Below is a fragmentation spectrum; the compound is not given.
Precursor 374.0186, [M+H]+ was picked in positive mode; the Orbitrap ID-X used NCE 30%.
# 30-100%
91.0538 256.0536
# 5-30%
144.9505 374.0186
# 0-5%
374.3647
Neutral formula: C17H12ClN3OS2. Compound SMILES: N#Cc1c(NCc2ccccc2)sc(C(=O)c2ccc(Cl)s2)c1N.
